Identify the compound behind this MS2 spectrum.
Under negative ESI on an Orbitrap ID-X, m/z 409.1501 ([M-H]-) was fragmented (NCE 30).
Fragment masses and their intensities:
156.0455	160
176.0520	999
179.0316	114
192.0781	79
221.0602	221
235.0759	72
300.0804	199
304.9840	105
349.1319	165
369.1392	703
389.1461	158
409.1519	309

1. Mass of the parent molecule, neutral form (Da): 410.1566
2. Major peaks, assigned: 389.1461 C19H19F2N4O3-, 369.1392 C19H18FN4O3-, 349.1319 C19H17N4O3-, 176.0520 C10H7FNO-
3. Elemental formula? C19H21F3N4O3
4. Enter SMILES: O=C(Nc1ccn(CC(=O)N2CCOCC2)n1)c1ccccc1CCC(F)(F)F
